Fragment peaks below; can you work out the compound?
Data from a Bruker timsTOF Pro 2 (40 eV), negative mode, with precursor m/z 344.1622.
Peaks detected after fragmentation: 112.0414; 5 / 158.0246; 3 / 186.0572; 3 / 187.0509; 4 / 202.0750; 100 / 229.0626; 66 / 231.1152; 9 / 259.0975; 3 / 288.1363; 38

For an [M-H]- ion, the uncharged species has mass 344.1622 + 1.0073 = 345.1695 Da.
Candidate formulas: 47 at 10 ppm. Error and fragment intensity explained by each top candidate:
C18H23N3O4 +1.8 ppm, 100%
C16H28NO5P -3.0 ppm, 96%
C13H23F4N3O3 +5.6 ppm, 95%
C17H26F2NO2P +7.4 ppm, 96%
Fragment-based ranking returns C18H23N3O4; error = +1.8 ppm, RDBE = 9.
How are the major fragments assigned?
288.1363 C15H18N3O3-, loss of C3H4O
231.1152 C13H15N2O2-, loss of C5H7NO2
229.0626 C12H9N2O3-, loss of C6H13NO
202.0750 C11H10N2O2-, loss of C7H12NO2
187.0509 C10H7N2O2-, loss of C8H15NO2
158.0246 C9H4NO2-, loss of C9H18N2O2
112.0414 C5H6NO2-, loss of C13H16N2O2
Parts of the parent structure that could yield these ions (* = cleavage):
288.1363 *NCC(=O)Nc1ccc(C2(CC)CCC(=O)NC2=O)cc1
231.1152 *Nc1ccc(C2(CC)CCC(=O)NC2=O)cc1
229.0626 *C(=O)Nc1ccc(C2(*)CCC(=O)NC2=O)cc1
202.0750 *Nc1ccc(C2(*)CCC(=O)NC2=O)cc1
Formula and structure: C18H23N3O4; CCC(=O)NCC(=O)Nc1ccc(C2(CC)CCC(=O)NC2=O)cc1
Stereo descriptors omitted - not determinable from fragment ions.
